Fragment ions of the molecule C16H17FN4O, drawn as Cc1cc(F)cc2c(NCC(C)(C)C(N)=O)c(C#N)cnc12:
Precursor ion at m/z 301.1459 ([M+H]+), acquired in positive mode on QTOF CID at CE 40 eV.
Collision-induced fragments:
dominant: 214.078 [C12H9FN3+]
intermediate: 256.125 [C15H15FN3+], 241.101, 202.078 [C11H9FN3+], 199.054
minor: 240.095 [C14H11FN3+], 229.114 [C14H14FN2+], 228.057, 216.090, 215.098, 213.078, 194.072
Ion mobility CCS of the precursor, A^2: 170.0
